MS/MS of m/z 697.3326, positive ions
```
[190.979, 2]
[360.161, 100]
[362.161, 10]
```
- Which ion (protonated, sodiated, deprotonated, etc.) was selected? [2M+Na]+
- Provide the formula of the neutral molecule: C18H27NO3S
- Can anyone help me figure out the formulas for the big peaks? 360.161 C18H27NNaO3S+
- Which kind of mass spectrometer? Bruker timsTOF Pro 2
- CE: 60 eV
- Collision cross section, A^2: 260.4
